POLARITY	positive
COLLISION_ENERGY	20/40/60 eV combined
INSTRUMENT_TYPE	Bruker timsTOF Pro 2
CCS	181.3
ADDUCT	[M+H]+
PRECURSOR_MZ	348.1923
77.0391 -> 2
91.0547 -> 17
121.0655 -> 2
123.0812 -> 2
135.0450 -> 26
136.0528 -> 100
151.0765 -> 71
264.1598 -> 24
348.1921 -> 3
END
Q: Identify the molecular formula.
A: C18H25N3O4
Q: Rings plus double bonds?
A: 8
Q: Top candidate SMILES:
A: C1COCCC1C(NCc1cccc(OC)c1OC)c1nc(C)no1
